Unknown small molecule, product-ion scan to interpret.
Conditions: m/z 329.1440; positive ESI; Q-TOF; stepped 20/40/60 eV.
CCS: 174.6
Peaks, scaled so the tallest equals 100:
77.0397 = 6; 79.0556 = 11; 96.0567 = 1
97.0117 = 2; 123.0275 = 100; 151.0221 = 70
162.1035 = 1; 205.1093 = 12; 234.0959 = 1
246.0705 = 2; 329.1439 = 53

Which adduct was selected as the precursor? [M+H]+. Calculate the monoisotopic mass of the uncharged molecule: 328.1358. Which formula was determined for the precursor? C17H21N4OS+. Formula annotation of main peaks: 205.1093 C10H13N4O+, 151.0221 C8H7OS+, 123.0275 C7H7S+. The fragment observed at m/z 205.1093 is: C10H13N4O+. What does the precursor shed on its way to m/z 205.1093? C7H8S. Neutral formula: C17H20N4OS. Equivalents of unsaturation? 10. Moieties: amide; aniline nitrogen; piperidine; thiophene. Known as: N-[1-(3-cyclopropylthiophene-2-carbonyl)piperidin-4-yl]pyridazin-3-amine. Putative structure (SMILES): O=C(c1sccc1C1CC1)N1CCC(Nc2cccnn2)CC1.
